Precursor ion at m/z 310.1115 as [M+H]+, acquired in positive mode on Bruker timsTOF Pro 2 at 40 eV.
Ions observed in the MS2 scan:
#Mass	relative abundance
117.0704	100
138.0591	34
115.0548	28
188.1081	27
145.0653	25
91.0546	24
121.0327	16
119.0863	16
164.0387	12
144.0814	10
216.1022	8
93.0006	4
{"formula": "C15H19NO4S", "smiles": "c1ccccc1C1(C)CC(=O)N(CCS(=O)(=O)CC)C1=O"}
